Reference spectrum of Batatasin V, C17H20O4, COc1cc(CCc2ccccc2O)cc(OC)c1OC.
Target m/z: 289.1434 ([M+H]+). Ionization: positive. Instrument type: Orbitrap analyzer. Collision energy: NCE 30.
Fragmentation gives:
121.064;100%, 195.101;40%, 180.078;15%, 167.070;6%, 93.069;6%, 165.054;2%
